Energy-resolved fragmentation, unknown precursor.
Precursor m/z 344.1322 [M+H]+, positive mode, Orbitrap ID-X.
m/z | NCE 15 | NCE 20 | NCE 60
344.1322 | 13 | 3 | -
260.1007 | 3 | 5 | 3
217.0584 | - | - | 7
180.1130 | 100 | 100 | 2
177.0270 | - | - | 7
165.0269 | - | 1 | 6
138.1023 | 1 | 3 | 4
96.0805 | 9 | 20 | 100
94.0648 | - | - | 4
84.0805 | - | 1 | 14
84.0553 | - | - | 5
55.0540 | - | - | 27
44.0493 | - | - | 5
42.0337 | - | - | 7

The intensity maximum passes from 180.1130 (C9H14N3O+) at low energy to 96.0805 (C6H10N+) at high energy.
Question: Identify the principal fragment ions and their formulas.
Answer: 180.1130 C9H14N3O+; 96.0805 C6H10N+; 84.0805 C5H10N+; 55.0540 C4H7+
Question: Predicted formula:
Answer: C14H16F3N5O2
Question: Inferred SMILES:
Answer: FC(F)(F)c1ccnc(OC2CCN(Cc3noc(C)n3)CC2)n1
